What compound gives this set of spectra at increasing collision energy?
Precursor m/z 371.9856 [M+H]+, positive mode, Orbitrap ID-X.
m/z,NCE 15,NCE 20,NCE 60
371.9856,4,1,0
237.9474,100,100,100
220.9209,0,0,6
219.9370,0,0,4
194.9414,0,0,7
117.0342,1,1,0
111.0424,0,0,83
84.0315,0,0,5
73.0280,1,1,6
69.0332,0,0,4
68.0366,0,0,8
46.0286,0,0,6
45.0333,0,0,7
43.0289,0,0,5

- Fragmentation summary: 237.9474 C4H5IN3O+, 111.0424 C4H5N3O+
- What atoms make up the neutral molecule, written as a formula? C9H11FIN3O4
- What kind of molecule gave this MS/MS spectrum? Nucleosides, nucleotides, and analogues > Pyrimidine nucleosides > Pyrimidine 2-deoxyribonucleosides
- Which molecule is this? Fiacitabine
- Canonical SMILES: Nc1nc(=O)n(C2OC(CO)C(O)C2F)cc1I
